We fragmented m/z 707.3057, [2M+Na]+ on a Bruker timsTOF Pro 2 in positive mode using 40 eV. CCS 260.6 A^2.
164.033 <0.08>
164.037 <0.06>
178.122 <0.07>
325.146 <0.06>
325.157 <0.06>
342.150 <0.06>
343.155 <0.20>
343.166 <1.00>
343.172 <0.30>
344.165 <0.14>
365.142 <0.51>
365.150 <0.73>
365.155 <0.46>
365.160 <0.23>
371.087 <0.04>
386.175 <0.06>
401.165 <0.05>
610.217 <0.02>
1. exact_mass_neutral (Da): 342.1580
2. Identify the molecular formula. C19H22N2O4
3. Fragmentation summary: 178.122 C11H16NO+
4. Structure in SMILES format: Cc1ncc(C(=O)O)cc1C(=O)N(Cc1ccccc1)CC(C)(C)O
5. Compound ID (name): 5-[benzyl(2-hydroxy-2-methylpropyl)carbamoyl]-6-methylpyridine-3-carboxylic acid
